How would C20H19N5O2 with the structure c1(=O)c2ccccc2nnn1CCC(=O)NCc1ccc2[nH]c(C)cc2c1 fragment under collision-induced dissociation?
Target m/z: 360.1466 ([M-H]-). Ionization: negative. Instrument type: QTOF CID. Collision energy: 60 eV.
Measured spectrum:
[77.0400, 48], [90.0349, 72], [105.0350, 44],
[118.0294, 82], [119.0497, 76], [130.0659, 18] "C9H8N-",
[132.0326, 46], [133.0410, 100], [144.0458, 34],
[146.0367, 38] "C7H4N3O-", [146.0612, 31], [206.0968, 15],
[217.0886, 16], [245.0725, 19], [246.0782, 31],
[259.0860, 21]
CCS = 174.1
